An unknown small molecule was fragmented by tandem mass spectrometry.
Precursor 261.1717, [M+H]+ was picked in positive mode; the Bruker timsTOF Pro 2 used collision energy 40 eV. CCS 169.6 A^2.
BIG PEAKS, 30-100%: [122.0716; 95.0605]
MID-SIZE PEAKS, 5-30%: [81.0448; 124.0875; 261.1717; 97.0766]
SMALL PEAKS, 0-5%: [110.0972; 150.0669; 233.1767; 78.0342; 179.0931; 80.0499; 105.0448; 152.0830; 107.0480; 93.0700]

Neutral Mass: 260.1637
Formula: C14H20N4O
Groups: amide, aniline nitrogen, pyrrolidine, pyrimidine
Smiles: CNc1nc(C)cc(C(=O)N2CC3CCCC3C2)n1
Name: 4-[(3aR,6aS)-octahydrocyclopenta[c]pyrrole-2-carbonyl]-N,6-dimethylpyrimidin-2-amine
